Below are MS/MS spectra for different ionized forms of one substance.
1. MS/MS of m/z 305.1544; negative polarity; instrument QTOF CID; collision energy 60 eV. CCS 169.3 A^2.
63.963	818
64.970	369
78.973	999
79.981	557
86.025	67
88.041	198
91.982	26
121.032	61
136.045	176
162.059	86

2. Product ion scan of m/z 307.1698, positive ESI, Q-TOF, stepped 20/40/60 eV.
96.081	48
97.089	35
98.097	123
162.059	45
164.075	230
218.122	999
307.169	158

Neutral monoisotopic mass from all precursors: 306.1617 from 305.1544 as [M-H]-, 306.1625 from 307.1698 as [M+H]+.
formula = C13H26N2O4S
fragments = from the [M+H]+ precursor, 218.122 C10H20NO2S+, 164.075 C6H14NO2S+, 162.059 C6H12NO2S+, 98.097 C6H12N+, 96.081 C6H10N+
smiles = CCCCS(=O)(=O)N1CCCC(N(C)CC(=O)O)CC1
